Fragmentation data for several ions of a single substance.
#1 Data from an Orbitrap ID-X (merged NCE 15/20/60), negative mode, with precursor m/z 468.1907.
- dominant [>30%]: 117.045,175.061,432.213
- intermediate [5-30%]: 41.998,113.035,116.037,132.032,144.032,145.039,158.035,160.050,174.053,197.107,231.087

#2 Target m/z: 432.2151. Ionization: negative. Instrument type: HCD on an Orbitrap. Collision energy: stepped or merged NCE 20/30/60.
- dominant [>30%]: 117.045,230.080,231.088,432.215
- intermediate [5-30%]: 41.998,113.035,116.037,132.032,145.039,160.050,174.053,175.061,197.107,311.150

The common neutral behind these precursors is 433.2213 from 468.1907 as [M+Cl]-; 433.2224 from 432.2151 as [M-H]-.
Molecular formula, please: C23H27N7O2
Assign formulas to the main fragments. from the [M+Cl]- precursor, 432.213 C23H26N7O2-, 117.045 C7H5N2-, 116.037 C7H4N2-, 113.035 C4H5N2O2-, 41.998 CNO-
Assigned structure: CCC(=O)NNC(=O)c1ccc(-n2nnnc2C2(Nc3ccccc3)CCCCC2)cc1
